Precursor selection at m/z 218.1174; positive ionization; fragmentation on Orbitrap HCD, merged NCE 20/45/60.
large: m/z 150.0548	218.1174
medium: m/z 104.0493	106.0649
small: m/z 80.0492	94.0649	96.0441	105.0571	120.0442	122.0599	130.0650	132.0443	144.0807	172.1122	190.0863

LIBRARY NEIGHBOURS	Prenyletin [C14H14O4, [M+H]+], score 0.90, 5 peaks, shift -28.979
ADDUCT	[M+H]+
NEUTRAL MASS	217.1103
FORMULA	C13H15NO2
SMILES	O=C(O)C1(c2cccnc2)CC2(CCC2)C1
